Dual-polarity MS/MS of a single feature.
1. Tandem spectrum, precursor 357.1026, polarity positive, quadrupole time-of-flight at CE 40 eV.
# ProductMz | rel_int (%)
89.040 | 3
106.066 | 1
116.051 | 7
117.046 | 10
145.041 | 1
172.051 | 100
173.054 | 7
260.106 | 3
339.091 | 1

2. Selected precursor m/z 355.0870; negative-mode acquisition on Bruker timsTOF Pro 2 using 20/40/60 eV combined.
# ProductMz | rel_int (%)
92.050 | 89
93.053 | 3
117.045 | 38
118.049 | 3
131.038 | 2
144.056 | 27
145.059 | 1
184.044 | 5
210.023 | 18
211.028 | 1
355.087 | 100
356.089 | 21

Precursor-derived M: 356.0953 from 357.1026 as [M+H]+, 356.0943 from 355.0870 as [M-H]-.
{"formula": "C17H16N4O3S", "fragments": "from the [M-H]- precursor, 210.023 C9H8NO3S-, 184.044 C8H10NO2S-, 144.056 C8H6N3-", "name": "N-(5-methanesulfonyl-2-methylphenyl)-2-phenyl-2H-1,2,3-triazole-4-carboxamide", "smiles": "Cc1ccc(S(C)(=O)=O)cc1NC(=O)c1cnn(-c2ccccc2)n1"}
